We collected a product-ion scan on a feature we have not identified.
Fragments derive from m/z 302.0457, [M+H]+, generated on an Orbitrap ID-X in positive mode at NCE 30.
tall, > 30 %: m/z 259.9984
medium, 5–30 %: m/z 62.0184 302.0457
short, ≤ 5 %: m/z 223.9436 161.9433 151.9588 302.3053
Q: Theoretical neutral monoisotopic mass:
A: 301.0385
Q: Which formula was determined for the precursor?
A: C12H14Cl2N3O2+
Q: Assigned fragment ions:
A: 259.9984 C9H8Cl2N3O2+
Q: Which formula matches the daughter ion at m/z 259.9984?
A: C9H8Cl2N3O2+
Q: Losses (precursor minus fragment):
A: C3H6 (propene) to 259.9984
Q: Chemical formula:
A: C12H13Cl2N3O2
Q: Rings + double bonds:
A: 7
Q: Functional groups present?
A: benzene ring, aryl chloride
Q: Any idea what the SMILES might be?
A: Cc1n[nH]c(=O)n1-c1cc(OC(C)C)c(Cl)cc1Cl
